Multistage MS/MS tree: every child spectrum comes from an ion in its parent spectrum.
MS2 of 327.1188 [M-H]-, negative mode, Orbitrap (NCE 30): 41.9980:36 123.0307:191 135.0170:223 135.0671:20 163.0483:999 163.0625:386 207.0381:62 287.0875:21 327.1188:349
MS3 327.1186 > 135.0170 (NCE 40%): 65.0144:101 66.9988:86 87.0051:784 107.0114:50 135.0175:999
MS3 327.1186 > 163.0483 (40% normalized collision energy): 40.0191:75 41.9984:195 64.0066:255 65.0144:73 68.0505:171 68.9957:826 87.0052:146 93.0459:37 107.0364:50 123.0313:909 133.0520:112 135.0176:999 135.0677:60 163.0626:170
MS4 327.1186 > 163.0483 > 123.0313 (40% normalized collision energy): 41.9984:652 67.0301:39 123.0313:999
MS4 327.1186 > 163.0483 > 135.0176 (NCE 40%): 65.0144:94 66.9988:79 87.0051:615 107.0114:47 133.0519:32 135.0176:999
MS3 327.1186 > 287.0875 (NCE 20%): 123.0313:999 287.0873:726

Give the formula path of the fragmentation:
C13H14F3N6O- -(C9H12N4O)-> C4H2F3N2-
C13H14F3N6O- -(C7H8N4O)-> C6H6F3N2- -(C2H4)-> C4H2F3N2-
C13H14F3N6O- -(C3H4)-> C10H10F3N6O-
Formula: C13H15F3N6O
Name: N-(4-cyclopropyl-5-methyl-4H-1,2,4-triazol-3-yl)-1-ethyl-3-(trifluoromethyl)-1H-pyrazole-4-carboxamide
Smiles: n1nc(NC(=O)c2cn(CC)nc2C(F)(F)F)n(C2CC2)c1C
